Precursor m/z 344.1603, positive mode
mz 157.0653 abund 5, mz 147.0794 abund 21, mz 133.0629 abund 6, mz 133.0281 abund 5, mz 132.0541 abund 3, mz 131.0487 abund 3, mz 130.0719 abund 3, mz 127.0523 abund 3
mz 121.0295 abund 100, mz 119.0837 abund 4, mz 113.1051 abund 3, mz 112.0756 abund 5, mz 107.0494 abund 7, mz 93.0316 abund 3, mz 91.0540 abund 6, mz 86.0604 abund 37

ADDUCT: [M+H]+
CANDIDATE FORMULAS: C18H21N3O4 (-0.5 ppm), C11H18FN9O3 (+4.0 ppm), C14H25N5OS2 (+8.7 ppm), C13H27FNO6P (-8.7 ppm), C14H27ClFNO5 (-9.2 ppm); 53 CHNOPSFCl formulas within 10 ppm
FORMULA: C18H21N3O4
SMILES: Cc1noc(C2CC(O)CN2C(=O)c2ccccc2OC2CCC2)n1
INSTRUMENT: Bruker timsTOF Pro 2
COLLISION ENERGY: 40 eV
CCS: 175.7
